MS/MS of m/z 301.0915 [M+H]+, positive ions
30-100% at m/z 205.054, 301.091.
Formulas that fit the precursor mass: C11H18F2O5S (-0.3 ppm), C15H13FN4S (-0.9 ppm), C14H20O3S2 (-3.9 ppm); 24 CHNOPSFCl formulas within 5 ppm. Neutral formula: C15H13FN4S. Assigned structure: n1c(C)cc(C)n1-c1nccnc1Sc1ccccc1F. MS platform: Orbitrap ID-X. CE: NCE 20%.
